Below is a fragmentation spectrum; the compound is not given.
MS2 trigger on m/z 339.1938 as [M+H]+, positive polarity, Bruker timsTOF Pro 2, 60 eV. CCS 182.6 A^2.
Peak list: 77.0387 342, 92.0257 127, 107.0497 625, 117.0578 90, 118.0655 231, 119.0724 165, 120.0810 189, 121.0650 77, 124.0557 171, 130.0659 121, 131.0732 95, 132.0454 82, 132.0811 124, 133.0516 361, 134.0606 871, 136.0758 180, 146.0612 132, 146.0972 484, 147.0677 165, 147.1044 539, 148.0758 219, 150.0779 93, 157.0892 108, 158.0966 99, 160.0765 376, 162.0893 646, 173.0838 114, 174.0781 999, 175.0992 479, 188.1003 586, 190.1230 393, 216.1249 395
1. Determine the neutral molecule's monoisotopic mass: 338.1855
2. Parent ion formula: C18H23N6O+
3. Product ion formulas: 174.0781 C8H8N5+, 134.0606 C8H8NO+, 107.0497 C7H7O+
4. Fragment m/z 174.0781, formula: C8H8N5+
5. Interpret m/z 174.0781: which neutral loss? C10H15NO
6. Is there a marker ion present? 77.0387 = phenyl
7. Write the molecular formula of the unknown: C18H22N6O
8. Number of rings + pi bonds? 11
9. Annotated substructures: methoxy, aniline nitrogen, benzene ring, piperidine, pyrazole, pyrimidine
10. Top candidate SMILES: COc1cccc(N2CCCC(Nc3ncnc4c3cnn4C)C2)c1
